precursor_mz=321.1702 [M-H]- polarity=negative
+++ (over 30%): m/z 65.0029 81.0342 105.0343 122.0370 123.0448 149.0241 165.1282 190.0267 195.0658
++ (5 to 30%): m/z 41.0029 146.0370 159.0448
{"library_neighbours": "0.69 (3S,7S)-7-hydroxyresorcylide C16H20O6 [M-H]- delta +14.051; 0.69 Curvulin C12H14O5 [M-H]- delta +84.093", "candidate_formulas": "C18H26O5 (-1.7 ppm), C14H22F4N4 (-1.8 ppm), C11H23FN6O4 (+3.1 ppm); 11 CHNOPSFCl formulas within 5 ppm", "formula": "C18H26O5", "class": "Carbonyl compounds", "groups": "ester; ketone; phenol; benzene ring", "smiles": "C(=O)(CCCCCCC)c1c(O)cc(O)cc1CC(=O)OCC", "name": "Cytosporone b", "instrument": "Orbitrap ID-X", "collision_energy": "NCE 60"}
